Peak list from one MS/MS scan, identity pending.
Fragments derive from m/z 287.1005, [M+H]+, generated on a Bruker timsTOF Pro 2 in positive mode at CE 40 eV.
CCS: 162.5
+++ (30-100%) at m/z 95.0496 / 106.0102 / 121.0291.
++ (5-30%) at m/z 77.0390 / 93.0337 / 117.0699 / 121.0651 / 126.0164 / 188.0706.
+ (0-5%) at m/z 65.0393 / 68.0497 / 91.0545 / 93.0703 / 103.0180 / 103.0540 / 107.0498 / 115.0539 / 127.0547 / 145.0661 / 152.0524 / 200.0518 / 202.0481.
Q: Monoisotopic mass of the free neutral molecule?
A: 286.0929
Q: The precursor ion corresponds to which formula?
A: C13H14F3N2O2+
Q: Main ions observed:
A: 121.0291 C7H5O2+; 106.0102 C3H2F2NO+; 95.0496 C6H7O+; 93.0337 C6H5O+; 77.0390 C6H5+
Q: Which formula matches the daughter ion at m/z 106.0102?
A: C3H2F2NO+
Q: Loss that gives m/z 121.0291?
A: C6H9F3N2
Q: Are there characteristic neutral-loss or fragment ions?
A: 77.0390 = phenyl
Q: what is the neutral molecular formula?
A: C13H13F3N2O2
Q: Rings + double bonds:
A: 7
Q: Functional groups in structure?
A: amide, nitrile, benzene ring, trifluoromethyl
Q: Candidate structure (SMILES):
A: N#CCCCOc1ccc(C(=O)NCC(F)(F)F)cc1
